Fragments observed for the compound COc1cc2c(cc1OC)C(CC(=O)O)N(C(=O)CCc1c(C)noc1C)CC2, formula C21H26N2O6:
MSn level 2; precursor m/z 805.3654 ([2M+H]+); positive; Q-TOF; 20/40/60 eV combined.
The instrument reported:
intense (>30%) at m/z 359.1973 [C20H27N2O4+] / 385.1764 [C21H25N2O5+] / 403.1875 [C21H27N2O6+].
moderate (5-30%) at m/z 192.1026 [C11H14NO2+] / 208.1337 [C12H18NO2+] / 234.1131 [C13H16NO3+] / 343.1656 [C19H23N2O4+].
Collision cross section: 276.0
